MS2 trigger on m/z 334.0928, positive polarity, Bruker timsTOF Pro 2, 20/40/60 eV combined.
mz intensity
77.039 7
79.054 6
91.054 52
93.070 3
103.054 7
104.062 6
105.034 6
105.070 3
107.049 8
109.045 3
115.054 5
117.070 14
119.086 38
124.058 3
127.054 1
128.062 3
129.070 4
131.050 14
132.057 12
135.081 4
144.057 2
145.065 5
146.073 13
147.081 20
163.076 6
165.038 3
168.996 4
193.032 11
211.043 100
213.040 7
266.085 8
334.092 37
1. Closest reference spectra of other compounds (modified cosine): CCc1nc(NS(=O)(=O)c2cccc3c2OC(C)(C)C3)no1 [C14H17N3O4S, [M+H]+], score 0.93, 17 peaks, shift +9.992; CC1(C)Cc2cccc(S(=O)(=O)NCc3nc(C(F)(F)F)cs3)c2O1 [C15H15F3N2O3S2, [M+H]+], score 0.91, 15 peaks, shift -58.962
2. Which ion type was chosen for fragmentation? [M+H]+
3. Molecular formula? C14H17F2NO4S
4. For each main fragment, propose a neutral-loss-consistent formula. 147.081 C10H11O+; 117.070 C9H9+; 91.054 C7H7+
5. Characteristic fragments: 91.054 = benzyl/tropylium; 77.039 = phenyl
6. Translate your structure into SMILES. CC1(C)Cc2cccc(S(=O)(=O)N3CC(OC(F)F)C3)c2O1
